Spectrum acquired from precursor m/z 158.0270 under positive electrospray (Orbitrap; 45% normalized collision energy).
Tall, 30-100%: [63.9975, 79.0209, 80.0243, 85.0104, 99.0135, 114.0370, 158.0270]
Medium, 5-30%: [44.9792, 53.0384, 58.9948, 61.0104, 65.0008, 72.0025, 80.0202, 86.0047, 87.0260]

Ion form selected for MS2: [M+H]+
What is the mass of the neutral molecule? 157.0197
Which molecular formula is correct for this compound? C6H7NO2S
Write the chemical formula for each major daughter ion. 114.0370 C5H8NS+, 99.0135 C4H5NS+
Give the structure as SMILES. CCc1ncsc1C(=O)O
